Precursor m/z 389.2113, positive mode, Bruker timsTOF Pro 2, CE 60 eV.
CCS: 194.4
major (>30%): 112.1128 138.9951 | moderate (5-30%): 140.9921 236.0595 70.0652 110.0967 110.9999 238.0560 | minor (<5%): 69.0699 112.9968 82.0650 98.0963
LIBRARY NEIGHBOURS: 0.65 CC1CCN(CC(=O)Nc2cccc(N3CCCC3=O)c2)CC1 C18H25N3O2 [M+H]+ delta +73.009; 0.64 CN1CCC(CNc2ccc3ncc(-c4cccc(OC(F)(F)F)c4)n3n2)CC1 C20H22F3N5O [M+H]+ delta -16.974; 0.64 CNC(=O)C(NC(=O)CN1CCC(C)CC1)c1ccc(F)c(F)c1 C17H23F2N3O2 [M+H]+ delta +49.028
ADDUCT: [M+H]+
NEUTRAL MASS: 388.2030
CANDIDATE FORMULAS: C11H32N8O3S2 (+0.4 ppm), C18H29F5O3 (+0.9 ppm), C21H29ClN4O (+2.7 ppm), C16H35ClFN2O3P (-4.5 ppm), C15H30F2N2O7 (+4.9 ppm); 76 CHNOPSFCl formulas within 10 ppm
FORMULA: C21H29ClN4O
FRAGMENTS: 236.0595 C11H11ClN3O+, 112.1128 C7H14N+, 70.0652 C4H8N+
GROUPS: tertiary amine, benzene ring, piperidine, aryl chloride
SMILES: c1cc(Cl)cc(-c2nc(CN3CCCC(CN4CCC(C)CC4)C3)no2)c1
